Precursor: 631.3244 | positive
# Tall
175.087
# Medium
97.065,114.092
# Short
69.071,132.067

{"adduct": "[2M+H]+", "neutral_mass": "315.1583", "formula": "C17H21N3O3", "fragments": "175.087 C10H11N2O+; 114.092 C6H12NO+; 97.065 C6H9O+", "smiles": "Cc1ccc(NC(=O)C(N)C2CCOCC2)cc1-c1ncco1", "instrument": "Bruker timsTOF Pro 2", "collision_energy": "60 eV", "ccs": "286.6"}
